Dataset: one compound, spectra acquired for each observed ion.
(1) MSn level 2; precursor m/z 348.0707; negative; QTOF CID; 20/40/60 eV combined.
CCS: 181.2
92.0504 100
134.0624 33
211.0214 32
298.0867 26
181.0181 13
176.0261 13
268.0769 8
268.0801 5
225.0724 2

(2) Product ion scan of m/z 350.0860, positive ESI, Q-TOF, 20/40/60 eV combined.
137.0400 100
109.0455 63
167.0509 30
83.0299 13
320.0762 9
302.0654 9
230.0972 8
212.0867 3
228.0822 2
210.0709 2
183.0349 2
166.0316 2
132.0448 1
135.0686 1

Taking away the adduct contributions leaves 349.0780 from 348.0707 as [M-H]-; 349.0787 from 350.0860 as [M+H]+.
Formula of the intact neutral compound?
C17H16FNO4S
MS2 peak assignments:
from the [M+H]+ precursor, 320.0762 C16H15FNO3S+; 167.0509 C9H8FO2+; 137.0400 C8H6FO+; 109.0455 C7H6F+; 83.0299 C5H4F+
Connectivity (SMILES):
O1COc2c(cc(F)cc2CS(=O)CC(=O)Nc2ccccc2)C1
